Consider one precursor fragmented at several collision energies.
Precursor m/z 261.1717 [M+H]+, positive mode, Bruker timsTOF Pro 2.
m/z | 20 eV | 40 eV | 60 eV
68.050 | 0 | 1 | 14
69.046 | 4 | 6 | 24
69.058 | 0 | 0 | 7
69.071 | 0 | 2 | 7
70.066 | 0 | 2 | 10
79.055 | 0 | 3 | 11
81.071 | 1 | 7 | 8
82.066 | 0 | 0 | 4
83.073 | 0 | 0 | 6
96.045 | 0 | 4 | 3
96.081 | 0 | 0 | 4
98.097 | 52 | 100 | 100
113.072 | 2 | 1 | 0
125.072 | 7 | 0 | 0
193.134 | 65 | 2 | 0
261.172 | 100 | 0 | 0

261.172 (C14H21N4O+) dominates at low energy and 98.097 (C6H12N+) at high energy.
{"fragments": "193.134 C11H17N2O+; 98.097 C6H12N+; 79.055 C6H7+; 69.046 C3H5N2+; 68.050 C4H6N+", "formula": "C14H20N4O", "smiles": "CC1CCN(C(=O)CCCC#N)CC1n1ccnc1"}
